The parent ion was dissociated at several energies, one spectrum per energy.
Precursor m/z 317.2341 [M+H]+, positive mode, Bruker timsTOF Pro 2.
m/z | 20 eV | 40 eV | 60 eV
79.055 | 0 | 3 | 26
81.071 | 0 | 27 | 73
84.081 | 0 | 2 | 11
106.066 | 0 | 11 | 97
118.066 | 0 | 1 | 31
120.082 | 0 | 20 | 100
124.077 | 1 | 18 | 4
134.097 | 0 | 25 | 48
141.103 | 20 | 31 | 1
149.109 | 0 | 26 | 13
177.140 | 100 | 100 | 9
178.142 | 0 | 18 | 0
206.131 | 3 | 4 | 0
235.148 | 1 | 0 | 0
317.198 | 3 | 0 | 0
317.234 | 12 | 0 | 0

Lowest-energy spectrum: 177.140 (C11H17N2+) on top. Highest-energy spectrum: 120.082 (C8H10N+) on top.
Fragments	177.140 C11H17N2+; 149.109 C9H13N2+; 141.103 C7H13N2O+; 134.097 C9H12N+; 124.077 C7H10NO+; 120.082 C8H10N+; 118.066 C8H8N+; 106.066 C7H8N+
Formula	C18H28N4O
Smiles	NCC1CCC(NC(=O)N2CCCN(c3ccccc3)CC2)C1
